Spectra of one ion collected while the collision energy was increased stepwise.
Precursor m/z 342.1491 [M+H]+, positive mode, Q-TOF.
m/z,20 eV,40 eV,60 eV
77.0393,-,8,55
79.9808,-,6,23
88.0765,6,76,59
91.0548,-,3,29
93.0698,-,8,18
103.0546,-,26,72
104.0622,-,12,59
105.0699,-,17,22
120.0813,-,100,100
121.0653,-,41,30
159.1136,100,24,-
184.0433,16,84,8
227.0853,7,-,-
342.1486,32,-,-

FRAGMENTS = 184.0433 C8H10NO2S+, 159.1136 C7H15N2O2+, 105.0699 C8H9+, 104.0622 C8H8+, 103.0546 C8H7+, 91.0548 C7H7+, 88.0765 C4H10NO+, 79.9808 H2NO2S+
FORMULA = C15H23N3O4S
SMILES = CC(c1ccc(S(N)(=O)=O)cc1)N(C)CC(=O)N1CCOCC1
NAME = 4-(1-{methyl[2-(morpholin-4-yl)-2-oxoethyl]amino}ethyl)benzene-1-sulfonamide
